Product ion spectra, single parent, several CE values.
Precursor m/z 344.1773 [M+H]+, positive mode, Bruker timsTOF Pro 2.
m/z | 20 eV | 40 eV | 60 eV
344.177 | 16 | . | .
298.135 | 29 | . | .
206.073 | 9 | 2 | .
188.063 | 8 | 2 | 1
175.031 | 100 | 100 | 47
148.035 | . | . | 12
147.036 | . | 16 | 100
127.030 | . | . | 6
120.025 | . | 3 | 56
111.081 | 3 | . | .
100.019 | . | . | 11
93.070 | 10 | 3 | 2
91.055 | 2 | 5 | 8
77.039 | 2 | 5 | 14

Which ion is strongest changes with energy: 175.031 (C9H4FN2O+) at the low end, 147.036 (C8H4FN2+) at the high end.
Formula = C19H22FN3O2
Smiles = CCOC1CC(N(C)C(=O)c2cc3nccnc3cc2F)C12CCC2
